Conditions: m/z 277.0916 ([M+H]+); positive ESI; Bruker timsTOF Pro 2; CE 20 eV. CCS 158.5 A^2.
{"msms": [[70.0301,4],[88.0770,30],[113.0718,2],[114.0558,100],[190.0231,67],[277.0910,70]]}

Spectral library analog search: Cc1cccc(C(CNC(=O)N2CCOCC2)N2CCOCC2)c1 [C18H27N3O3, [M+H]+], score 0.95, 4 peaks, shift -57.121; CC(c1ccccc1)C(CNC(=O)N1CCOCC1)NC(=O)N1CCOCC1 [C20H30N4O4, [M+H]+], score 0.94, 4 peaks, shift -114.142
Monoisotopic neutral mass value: 276.0834
Proposed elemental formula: C10H11F3N4O2
Determine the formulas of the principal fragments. 190.0231 C6H3F3N3O+; 114.0558 C5H8NO2+; 88.0770 C4H10NO+
Annotated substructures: urea; morpholine; trifluoromethyl
Structure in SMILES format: O=C(Nc1ccc(C(F)(F)F)nn1)N1CCOCC1
